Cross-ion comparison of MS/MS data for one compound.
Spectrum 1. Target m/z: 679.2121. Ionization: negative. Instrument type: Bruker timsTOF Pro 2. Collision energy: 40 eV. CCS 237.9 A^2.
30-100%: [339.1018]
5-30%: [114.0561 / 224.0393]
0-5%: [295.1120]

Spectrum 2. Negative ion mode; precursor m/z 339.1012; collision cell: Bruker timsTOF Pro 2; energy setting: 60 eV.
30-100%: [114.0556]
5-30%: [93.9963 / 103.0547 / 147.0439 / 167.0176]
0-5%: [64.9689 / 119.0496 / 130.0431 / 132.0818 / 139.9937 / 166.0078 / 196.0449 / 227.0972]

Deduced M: 340.1097 from 679.2121 as [2M-H]-; 340.1085 from 339.1012 as [M-H]-.
Question: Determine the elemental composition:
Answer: C15H20N2O5S
Question: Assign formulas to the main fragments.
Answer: from the [2M-H]- precursor, 339.1018 C15H19N2O5S-, 295.1120 C14H19N2O3S-, 224.0393 C10H10NO3S-, 114.0561 C5H8NO2-
Question: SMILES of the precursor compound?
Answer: CNS(=O)(=O)c1ccc(CCC(=O)N2CCCC2C(=O)O)cc1
